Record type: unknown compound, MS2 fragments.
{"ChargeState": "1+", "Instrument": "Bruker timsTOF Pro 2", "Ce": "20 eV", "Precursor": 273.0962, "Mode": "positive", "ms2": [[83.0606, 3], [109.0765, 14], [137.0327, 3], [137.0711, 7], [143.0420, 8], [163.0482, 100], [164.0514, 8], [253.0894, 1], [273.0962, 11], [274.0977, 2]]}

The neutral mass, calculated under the [M+H]+ assumption, is 273.0962 - 1.0073 = 272.0889 Da.
Against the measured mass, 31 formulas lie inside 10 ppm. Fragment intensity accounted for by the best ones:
C11H11F3N4O +1.6 ppm, 99%
C9H8N10O +2.5 ppm, 86%
C8H12F4N4O2 -2.6 ppm, 87%
C9H16N6S2 +4.2 ppm, 88%
C8H12N6O5 +7.4 ppm, 92%
No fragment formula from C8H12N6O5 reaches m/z 253.0894, yet C11H11F3N4O explains it as C11H11F2N4O+.
Formula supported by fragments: C11H11F3N4O, +1.6 ppm, RDBE 7.
Main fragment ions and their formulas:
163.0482 C6H6F3N2+, loss of C5H6N2O
143.0420 C6H5F2N2+, loss of C5H7FN2O
137.0711 C7H9N2O+, loss of C4H3F3N2
109.0765 C6H9N2+, loss of C5H3F3N2O
83.0606 C4H7N2+, loss of C7H5F3N2O
For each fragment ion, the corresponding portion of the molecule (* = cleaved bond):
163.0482 *C(C)n1ccc(C(F)(F)F)n1
137.0711 *C(C)c1nc(C2CC2)no1
Identified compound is 3-cyclopropyl-5-{1-[3-(trifluoromethyl)-1H-pyrazol-1-yl]ethyl}-1,2,4-oxadiazole; C11H11F3N4O; CC(c1nc(C2CC2)no1)n1ccc(C(F)(F)F)n1
